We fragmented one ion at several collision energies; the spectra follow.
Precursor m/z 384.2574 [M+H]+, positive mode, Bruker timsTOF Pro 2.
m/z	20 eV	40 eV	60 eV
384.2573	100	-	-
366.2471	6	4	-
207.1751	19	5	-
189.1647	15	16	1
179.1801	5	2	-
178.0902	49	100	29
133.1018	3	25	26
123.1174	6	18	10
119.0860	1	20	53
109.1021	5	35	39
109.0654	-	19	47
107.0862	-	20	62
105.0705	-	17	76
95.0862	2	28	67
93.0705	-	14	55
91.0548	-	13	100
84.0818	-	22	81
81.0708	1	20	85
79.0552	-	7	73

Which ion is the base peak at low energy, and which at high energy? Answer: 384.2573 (C21H38NO3S+) and 91.0548 (C7H7+), respectively.
Assign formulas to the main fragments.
207.1751 C14H23O+; 189.1647 C14H21+; 178.0902 C7H16NO2S+; 123.1174 C9H15+; 119.0860 C9H11+; 109.1021 C8H13+; 109.0654 C7H9O+; 107.0862 C8H11+
Empirical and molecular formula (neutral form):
C21H37NO3S
Compound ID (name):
4-(ethanesulfonyl)-1-[6-(2-methylbutan-2-yl)spiro[2.5]octane-1-carbonyl]piperidine
Propose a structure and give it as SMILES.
C1(C(=O)N2CCC(S(=O)(=O)CC)CC2)CC12CCC(C(C)(C)CC)CC2
